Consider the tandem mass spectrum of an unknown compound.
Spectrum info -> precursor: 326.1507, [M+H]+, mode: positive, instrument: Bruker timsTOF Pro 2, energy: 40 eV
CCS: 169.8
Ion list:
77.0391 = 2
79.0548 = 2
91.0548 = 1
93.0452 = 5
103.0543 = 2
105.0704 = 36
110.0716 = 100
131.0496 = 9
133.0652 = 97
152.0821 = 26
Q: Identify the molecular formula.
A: C18H19N3O3
Q: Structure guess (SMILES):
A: CC(=O)Nc1cccnc1NC(=O)CC1CCOc2ccccc21
